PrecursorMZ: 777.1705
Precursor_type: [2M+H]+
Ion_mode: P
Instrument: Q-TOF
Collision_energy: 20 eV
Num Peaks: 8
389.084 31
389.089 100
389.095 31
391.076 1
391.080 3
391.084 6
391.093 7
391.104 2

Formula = C15H15F3N4O3S
